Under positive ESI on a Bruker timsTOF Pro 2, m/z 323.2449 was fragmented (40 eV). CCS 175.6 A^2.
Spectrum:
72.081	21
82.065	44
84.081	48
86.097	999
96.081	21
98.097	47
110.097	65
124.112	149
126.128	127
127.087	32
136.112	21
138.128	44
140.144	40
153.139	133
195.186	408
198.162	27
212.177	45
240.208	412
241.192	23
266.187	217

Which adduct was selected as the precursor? [M+H]+. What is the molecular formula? C17H30N4O2. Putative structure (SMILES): CC(C(=O)NC(=O)NC1CC1)N1CCC2CCC(C1)N2C(C)C.
